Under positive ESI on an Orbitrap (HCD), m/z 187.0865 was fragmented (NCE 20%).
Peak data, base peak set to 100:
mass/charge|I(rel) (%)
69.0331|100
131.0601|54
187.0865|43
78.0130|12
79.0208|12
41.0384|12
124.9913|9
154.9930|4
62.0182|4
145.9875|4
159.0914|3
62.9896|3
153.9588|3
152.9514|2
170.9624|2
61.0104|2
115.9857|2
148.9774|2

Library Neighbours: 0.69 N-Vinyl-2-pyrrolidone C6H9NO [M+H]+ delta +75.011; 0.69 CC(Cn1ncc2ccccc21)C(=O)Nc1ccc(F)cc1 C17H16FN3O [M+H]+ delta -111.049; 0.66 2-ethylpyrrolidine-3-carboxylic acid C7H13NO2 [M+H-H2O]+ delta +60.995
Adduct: [M+H-H2O]+
Neutral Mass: 204.0899
Formula: C11H12N2O2
Fragments: 159.0914 C10H11N2+, 131.0601 C8H7N2+, 69.0331 C4H5O+, 41.0384 C3H5+
Smiles: CC(Cn1ncc2ccccc21)C(=O)O
